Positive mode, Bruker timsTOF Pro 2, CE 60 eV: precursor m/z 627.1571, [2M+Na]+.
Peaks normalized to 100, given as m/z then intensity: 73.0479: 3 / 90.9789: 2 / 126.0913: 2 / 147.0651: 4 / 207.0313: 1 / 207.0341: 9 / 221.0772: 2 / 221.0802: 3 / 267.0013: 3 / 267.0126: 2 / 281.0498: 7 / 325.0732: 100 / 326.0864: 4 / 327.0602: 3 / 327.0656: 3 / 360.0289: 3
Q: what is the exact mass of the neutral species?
302.0837
Which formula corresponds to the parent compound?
C14H14N4O2S
Top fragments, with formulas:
325.0732 C14H14N4NaO2S+
Which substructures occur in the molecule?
thiophene
Candidate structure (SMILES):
Cc1nc(Cc2noc(-c3cc4c(s3)CCCC4)n2)no1
